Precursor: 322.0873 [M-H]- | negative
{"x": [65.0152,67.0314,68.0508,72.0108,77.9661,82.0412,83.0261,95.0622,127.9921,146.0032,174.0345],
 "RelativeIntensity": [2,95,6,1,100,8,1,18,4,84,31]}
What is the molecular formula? C14H17N3O4S. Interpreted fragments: 174.0345 C5H8N3O2S-; 146.0032 C3H4N3O2S-; 127.9921 C3H2N3OS-; 95.0622 C5H7N2-; 77.9661 NO2S-; 67.0314 C3H3N2-. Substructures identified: carboxylic acid, sulfonamide, benzene ring, pyrazole. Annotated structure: c1cc(S(=O)(=O)NC(Cc2ccccc2)C(=O)O)n(CC)n1. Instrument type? Bruker timsTOF Pro 2. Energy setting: 60 eV. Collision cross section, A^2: 168.3.
